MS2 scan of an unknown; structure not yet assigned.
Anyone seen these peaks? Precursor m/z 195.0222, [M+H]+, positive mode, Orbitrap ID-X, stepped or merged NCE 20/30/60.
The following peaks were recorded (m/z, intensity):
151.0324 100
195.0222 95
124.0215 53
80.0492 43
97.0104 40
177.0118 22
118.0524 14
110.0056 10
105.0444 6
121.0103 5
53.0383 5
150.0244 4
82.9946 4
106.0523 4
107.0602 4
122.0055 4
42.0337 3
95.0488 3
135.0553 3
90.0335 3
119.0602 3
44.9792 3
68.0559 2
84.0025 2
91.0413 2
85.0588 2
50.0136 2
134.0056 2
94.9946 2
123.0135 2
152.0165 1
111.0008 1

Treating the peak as [M+H]+ leaves a neutral of 195.0222 - 1.0073 = 194.0149 Da.
At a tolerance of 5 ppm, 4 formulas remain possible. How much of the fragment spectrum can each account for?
C8H6N2O2S -0.4 ppm, 98%
C7H8ClFO3 +1.7 ppm, 38%
C6H8FO4P +2.6 ppm, 4%
C8H3F5 -2.9 ppm, 0%
No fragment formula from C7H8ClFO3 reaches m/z 82.9946, yet C8H6N2O2S explains it as C4H3S+.
Assigned: C8H6N2O2S; ppm error -0.4; rings + double bonds 7.
Annotated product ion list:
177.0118 C8H5N2OS+, loss of water (H2O)
151.0324 C7H7N2S+, loss of carbon dioxide (CO2)
150.0244 C7H6N2S+, loss of CHO2
82.9946 C4H3S+, loss of C4H4N2O2
Candidate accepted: O=C(O)c1ccc(-c2ccn[nH]2)s1, C8H6N2O2S.
